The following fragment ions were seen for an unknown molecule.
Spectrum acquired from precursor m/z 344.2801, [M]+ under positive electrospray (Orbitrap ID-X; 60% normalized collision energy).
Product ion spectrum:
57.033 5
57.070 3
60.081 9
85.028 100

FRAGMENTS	85.028 C4H5O2+, 60.081 C3H10N+, 57.070 C4H9+, 57.033 C3H5O+
FORMULA	C19H38NO4+
CLASS	Fatty Acyls / Fatty acid esters
NP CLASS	Fatty acids; Fatty esters
SMILES	CCCCCCCCCCCC(=O)OC(CC(=O)O)C[N+](C)(C)C
NAME	Lauroylcarnitine
